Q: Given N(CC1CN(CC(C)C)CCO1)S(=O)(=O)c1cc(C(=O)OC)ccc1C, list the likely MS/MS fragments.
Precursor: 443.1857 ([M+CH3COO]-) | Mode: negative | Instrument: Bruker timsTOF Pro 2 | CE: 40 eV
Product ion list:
abundant	341.1155	383.1638 [C18H27N2O5S-]
less abundant	164.0721
low abundance	149.0602 [C9H9O2-]	213.0209	228.0327 [C9H10NO4S-]	353.1539 [C17H25N2O4S-]
Collision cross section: 212.6
